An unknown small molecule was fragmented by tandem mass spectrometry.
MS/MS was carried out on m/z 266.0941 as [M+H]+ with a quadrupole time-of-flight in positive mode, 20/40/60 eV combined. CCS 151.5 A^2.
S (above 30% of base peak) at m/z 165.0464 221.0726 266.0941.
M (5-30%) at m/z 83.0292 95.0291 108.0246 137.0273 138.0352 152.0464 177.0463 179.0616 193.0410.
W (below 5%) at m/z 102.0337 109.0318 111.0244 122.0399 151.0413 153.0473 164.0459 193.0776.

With [M+H]+ as the ion type, we get M = 266.0941 - 1.0073 = 265.0868.
10 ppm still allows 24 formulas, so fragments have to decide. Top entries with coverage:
C13H16NO3P +0.2 ppm, 64%
C12H12FN3O3 +2.1 ppm, 93%
C7H13ClFN7O +5.3 ppm, 35%
The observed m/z 108.0246 matches C6H3FN+, which is contained in C12H12FN3O3 and absent from C13H16NO3P.
Result: C12H12FN3O3 explains the most MS/MS signal at +2.1 ppm, RDBE 8.
Product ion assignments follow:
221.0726 C11H10FN2O2+, loss of formamide (or NH3 + CO) (CH3NO)
193.0410 C9H6FN2O2+, loss of C3H7NO
179.0616 C9H8FN2O+, loss of C3H5NO2
177.0463 C9H6FN2O+, loss of C3H7NO2
165.0464 C8H6FN2O+, loss of C4H7NO2
153.0473 C7H6FN2O+, loss of C5H7NO2
138.0352 C7H5FNO+, loss of C5H8N2O2
137.0273 C7H4FNO+, loss of C5H9N2O2
108.0246 C6H3FN+, loss of C6H10N2O3
Our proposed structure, NC(=O)C1CN(c2nc3c(F)cccc3o2)CCO1, matches the formula C12H12FN3O3.
